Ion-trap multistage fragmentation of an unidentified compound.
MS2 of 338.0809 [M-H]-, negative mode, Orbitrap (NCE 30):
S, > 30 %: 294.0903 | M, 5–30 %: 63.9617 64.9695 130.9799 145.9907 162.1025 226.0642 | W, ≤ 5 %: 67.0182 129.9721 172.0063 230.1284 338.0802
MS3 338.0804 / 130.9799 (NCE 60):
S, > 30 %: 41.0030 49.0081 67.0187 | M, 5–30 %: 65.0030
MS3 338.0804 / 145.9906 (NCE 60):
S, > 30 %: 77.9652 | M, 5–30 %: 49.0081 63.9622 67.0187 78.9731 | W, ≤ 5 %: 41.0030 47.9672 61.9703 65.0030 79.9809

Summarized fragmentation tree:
C14H16N3O5S-, minus C10H13N3O2 gives C4H3O3S-
C14H16N3O5S-, minus C10H12N2O2 gives C4H4NO3S-
FORMULA	C14H17N3O5S
SMILES	Cn1cc(C(=O)O)c(C2CCCN(S(=O)(=O)c3ccoc3)C2)n1
